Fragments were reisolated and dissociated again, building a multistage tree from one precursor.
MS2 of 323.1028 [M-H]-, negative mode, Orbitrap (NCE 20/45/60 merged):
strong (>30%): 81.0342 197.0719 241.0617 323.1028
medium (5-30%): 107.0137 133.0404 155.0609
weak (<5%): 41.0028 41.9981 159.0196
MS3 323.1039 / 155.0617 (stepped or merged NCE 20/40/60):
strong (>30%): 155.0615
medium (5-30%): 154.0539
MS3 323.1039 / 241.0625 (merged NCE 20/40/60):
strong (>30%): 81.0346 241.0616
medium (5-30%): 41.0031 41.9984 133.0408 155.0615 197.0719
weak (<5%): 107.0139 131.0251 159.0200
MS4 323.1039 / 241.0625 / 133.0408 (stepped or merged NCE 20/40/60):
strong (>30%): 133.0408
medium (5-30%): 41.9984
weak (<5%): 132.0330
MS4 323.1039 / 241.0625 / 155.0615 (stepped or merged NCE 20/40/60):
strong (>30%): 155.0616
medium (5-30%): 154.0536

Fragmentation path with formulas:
C18H15N2O4-, minus C8H8O4 gives C10H7N2-
C18H15N2O4-, minus C5H6O gives C13H9N2O3-, minus C6H4O2 gives C7H5N2O-
C18H15N2O4-, minus C5H6O gives C13H9N2O3-, minus C3H2O3 gives C10H7N2-
What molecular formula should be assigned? C18H16N2O4. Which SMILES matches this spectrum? c1cc(C(=O)Nc2ccccc2NC(=O)c2ccc(C)o2)oc1C.
